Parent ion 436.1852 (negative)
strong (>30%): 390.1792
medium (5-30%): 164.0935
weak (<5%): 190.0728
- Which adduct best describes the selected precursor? [M+HCOO]-
- Possible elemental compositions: C19H21N9O (+0.2 ppm), C16H30N3O6P (-0.6 ppm), C11H22F5N9O (+0.6 ppm), C18H31ClFN3OS (+2.4 ppm); 39 CHNOPSFCl formulas within 5 ppm
- What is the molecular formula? C19H21N9O
- Which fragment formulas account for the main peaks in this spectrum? 390.1792 C19H20N9O-; 164.0935 C7H10N5-
- Suggested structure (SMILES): CC1=C(C(=O)Nc2cccc(-c3n[nH]c(C4CC4)n3)c2)C(C)n2nnnc2N1C
- Which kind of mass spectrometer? Orbitrap ID-X
- Energy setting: NCE 20%
